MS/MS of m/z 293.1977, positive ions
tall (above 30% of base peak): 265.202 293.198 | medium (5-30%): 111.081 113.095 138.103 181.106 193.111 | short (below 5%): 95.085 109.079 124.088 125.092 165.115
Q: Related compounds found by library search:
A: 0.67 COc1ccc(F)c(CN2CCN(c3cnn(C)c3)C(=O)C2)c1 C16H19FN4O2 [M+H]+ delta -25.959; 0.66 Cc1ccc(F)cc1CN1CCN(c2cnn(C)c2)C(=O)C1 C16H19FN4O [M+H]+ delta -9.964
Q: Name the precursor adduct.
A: [M+H]+
Q: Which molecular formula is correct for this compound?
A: C15H24N4O2
Q: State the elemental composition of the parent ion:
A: C15H25N4O2+
Q: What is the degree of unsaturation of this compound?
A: 6
Q: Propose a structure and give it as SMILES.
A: CC1CC(CN2CCN(c3cnn(C)c3)C(=O)C2)CCO1
Q: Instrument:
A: Bruker timsTOF Pro 2
Q: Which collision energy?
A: 20 eV
Q: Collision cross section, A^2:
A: 182.1
